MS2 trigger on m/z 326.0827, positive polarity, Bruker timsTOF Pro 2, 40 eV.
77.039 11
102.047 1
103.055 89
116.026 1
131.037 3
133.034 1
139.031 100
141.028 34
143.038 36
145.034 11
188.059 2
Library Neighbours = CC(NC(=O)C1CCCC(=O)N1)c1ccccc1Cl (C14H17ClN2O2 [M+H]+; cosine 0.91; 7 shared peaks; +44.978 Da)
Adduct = [M+H]+
Formula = C15H17Cl2N3O
Fragments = 143.038 C6H8ClN2+, 139.031 C8H8Cl+, 103.055 C8H7+
Smiles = c1ccc(Cl)c(C(C)NC(=O)Cn2nc(C)c(Cl)c2C)c1
